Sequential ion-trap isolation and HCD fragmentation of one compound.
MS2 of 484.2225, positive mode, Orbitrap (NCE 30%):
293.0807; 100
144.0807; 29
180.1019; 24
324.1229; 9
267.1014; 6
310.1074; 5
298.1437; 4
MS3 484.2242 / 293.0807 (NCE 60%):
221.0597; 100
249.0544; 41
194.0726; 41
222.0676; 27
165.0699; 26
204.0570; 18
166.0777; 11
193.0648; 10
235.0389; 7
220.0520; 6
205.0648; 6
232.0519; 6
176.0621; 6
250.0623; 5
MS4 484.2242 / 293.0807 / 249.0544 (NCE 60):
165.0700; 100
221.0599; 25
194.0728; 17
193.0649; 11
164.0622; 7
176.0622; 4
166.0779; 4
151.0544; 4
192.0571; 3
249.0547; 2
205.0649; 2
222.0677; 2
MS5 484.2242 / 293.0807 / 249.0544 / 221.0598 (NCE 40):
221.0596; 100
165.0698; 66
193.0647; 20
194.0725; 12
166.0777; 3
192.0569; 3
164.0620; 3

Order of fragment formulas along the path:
C29H30N3O4+, minus C11H17N3 gives C18H13O4+, minus C2H4O gives C16H9O3+, minus CO gives C15H9O2+
Question: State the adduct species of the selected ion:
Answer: [M+H]+
Question: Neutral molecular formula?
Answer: C29H29N3O4
Question: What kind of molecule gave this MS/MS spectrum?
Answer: Organoheterocyclic compounds > Isoquinolines and derivatives > Isoquinolones and derivatives
Question: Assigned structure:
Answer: c1[nH]c2ccccc2c1CCNC(=O)C1c2ccccc2C(=O)N(C)C1c1ccc(OC)c(OC)c1
